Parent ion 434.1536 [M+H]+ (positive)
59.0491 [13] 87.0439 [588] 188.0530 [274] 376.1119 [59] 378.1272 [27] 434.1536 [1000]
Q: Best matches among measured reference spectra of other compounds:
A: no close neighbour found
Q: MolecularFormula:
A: C24H23N3O3S
Q: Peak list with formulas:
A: 376.1119 C21H18N3O2S+; 188.0530 C11H10NS+; 87.0439 C4H7O2+
Q: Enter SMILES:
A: Cc1ccc(-c2csc(Cn3nc(CC4OCCCO4)c4ccccc4c3=O)n2)cc1
Q: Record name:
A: PHT-7.3
Q: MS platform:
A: Orbitrap ID-X
Q: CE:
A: 20% (normalized)
